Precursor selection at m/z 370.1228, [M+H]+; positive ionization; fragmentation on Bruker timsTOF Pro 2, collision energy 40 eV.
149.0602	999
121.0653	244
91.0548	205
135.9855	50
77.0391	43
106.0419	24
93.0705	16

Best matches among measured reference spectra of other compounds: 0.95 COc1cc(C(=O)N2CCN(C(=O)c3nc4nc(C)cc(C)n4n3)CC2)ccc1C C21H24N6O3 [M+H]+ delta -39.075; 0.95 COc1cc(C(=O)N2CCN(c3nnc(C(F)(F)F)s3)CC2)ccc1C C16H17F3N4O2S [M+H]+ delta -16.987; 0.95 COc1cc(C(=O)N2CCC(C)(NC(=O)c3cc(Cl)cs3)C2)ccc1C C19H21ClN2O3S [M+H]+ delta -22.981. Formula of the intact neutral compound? C19H19N3O3S. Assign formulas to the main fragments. 149.0602 C9H9O2+; 135.9855 C6H2NOS+; 121.0653 C8H9O+; 91.0548 C7H7+; 77.0391 C6H5+. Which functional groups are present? amide; methoxy; nitrile; benzene ring; piperazine; thiophene. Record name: 2-[4-(3-methoxy-4-methylbenzoyl)piperazine-1-carbonyl]thiophene-3-carbonitrile. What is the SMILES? COc1cc(C(=O)N2CCN(C(=O)c3sccc3C#N)CC2)ccc1C.
